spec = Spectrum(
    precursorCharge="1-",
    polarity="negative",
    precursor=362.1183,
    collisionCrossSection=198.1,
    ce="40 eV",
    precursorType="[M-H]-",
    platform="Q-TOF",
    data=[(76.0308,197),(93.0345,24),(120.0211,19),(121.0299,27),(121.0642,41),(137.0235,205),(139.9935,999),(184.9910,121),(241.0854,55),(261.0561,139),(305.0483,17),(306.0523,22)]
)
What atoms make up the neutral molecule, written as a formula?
C17H21N3O4S
Top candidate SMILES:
CCC(C)n1ncc(NS(=O)(=O)c2ccc(C(=O)O)cc2)c1C1CC1
